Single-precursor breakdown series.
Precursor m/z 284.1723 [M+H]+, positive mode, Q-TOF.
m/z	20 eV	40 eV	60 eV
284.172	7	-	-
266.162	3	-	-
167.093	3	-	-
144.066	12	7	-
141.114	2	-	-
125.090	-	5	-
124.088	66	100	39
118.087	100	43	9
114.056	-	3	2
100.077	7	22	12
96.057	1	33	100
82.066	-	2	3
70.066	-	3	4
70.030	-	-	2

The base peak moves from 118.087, C5H12NO2+, at the lowest energy to 96.057, C4H6N3+, at the highest.
Fragment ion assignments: 144.066 C6H10NO3+; 124.088 C6H10N3+; 118.087 C5H12NO2+; 100.077 C5H10NO+; 96.057 C4H6N3+. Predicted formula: C12H21N5O3. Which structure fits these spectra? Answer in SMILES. C1CN(C(=O)NCc2nn(CC)nc2C)C(CO)CO1.
